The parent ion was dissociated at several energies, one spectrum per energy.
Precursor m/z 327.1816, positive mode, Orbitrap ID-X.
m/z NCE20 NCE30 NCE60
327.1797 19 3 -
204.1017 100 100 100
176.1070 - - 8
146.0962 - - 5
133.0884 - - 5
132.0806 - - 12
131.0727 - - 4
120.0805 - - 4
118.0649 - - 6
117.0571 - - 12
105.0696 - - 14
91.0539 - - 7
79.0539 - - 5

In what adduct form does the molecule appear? [M+H-H2O]+. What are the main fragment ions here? 204.1017 C12H14NO2+, 132.0806 C9H10N+, 117.0571 C8H7N+. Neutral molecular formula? C18H24N4O3. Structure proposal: Cc1cc(C(=O)NCC(O)c2ccnn2C)ccc1N1CCOCC1.
